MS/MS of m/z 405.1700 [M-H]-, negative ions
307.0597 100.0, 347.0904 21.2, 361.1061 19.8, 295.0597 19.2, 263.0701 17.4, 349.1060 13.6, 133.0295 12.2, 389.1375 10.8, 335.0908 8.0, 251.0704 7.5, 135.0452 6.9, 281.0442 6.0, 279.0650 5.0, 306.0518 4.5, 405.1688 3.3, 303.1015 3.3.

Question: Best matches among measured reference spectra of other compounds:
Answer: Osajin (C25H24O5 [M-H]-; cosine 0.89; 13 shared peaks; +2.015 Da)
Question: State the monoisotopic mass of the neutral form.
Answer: 406.1780
Question: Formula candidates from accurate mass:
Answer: C25H26O5 (-1.8 ppm), C17H33ClF2O4S (+4.1 ppm), C20H30Cl2F2N2 (+4.6 ppm); 68 CHNOPSFCl formulas within 5 ppm
Question: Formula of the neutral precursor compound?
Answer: C25H26O5
Question: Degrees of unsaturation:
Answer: 13
Question: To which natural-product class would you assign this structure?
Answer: Shikimates and Phenylpropanoids / Isoflavonoids
Question: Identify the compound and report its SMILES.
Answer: CC(C)=CCc1c(O)c(CC=C(C)C)c2occ(-c3ccc(O)cc3)c(=O)c2c1O
Question: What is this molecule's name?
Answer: 6,8-diprenylgenistein
Question: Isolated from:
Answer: Millettia pachycarpa, Glycyrrhiza uralensis, Glycyrrhiza inflata and 7 more
Question: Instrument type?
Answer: Orbitrap ID-X
Question: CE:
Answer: 60% (normalized)
